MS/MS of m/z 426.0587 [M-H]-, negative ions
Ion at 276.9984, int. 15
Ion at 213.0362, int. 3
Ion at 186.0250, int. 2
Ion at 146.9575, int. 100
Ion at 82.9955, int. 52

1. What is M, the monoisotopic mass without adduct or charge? 427.0660
2. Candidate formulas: C20H17N3O4S2 (-0.2 ppm), C21H16ClFN3O2P (+1.7 ppm), C11H18ClN7O7S (-4.0 ppm), C17H16Cl2F5N3 (+4.3 ppm), C25H14FNO3S (-4.4 ppm); 133 CHNOPSFCl formulas within 5 ppm
3. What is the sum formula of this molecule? C20H17N3O4S2
4. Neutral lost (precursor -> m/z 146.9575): C16H13N3O2
5. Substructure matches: aniline nitrogen; sulfonamide; benzene ring; thiophene
6. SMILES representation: CCOc1ccc(-c2nc(-c3ccc(NS(=O)(=O)c4cccs4)cc3)no2)cc1
7. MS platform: Orbitrap ID-X
8. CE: NCE 60%
